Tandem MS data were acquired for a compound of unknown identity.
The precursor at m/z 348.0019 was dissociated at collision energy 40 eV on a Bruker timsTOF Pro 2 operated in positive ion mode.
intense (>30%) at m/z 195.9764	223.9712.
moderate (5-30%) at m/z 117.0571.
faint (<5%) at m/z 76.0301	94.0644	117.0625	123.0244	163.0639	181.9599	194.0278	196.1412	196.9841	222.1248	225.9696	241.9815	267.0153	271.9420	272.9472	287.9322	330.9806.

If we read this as [M+H]+, the neutral should be 348.0019 - 1.0073 = 346.9946 Da.
Elemental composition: C11H14BrN3O3S, +2.0 ppm, RDBE 6.
Fragments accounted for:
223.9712 C9H7BrNO+, loss of C2H8N2O2S
195.9764 C8H7BrN+, loss of C3H8N2O3S
181.9599 C7H5BrN+, loss of C4H10N2O3S
117.0571 C8H7N+, loss of C3H8BrN2O3S
The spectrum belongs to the C11H14BrN3O3S compound NCCNS(=O)(=O)c1cc2c(cc1Br)CCC(=O)N2.
